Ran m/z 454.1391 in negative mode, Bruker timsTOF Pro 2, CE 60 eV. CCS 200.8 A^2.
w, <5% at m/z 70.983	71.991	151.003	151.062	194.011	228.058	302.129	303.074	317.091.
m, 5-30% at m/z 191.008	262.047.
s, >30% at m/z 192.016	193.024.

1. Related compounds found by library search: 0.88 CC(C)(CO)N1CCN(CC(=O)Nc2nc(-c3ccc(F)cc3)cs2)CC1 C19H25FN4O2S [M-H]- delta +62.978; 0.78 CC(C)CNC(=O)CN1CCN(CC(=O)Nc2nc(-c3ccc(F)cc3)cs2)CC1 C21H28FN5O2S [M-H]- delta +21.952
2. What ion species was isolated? [M-H]-
3. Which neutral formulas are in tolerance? C19H26FN5O3S2 (+0.6 ppm), C12H32ClFN7O2PS2 (-1.2 ppm), C32H19F2N (-4.8 ppm), C15H22N9O6P (+7.3 ppm); 261 CHNOPSFCl formulas within 10 ppm
4. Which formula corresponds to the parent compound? C19H26FN5O3S2
5. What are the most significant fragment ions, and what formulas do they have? 262.047 C12H9FN3OS-
6. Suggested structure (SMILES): CCN(CC)S(=O)(=O)N1CCN(CC(=O)Nc2nc(-c3ccc(F)cc3)cs2)CC1
